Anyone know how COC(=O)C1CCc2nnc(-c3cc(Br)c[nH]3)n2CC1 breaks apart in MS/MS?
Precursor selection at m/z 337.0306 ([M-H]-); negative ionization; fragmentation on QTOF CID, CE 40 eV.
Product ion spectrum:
mz;Intensity
224.9789;1.00
305.0060;0.65
250.9937;0.44
278.9903;0.30
168.9410;0.23
78.9199;0.16
277.0095;0.14
262.9955;0.14
Collision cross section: 174.3
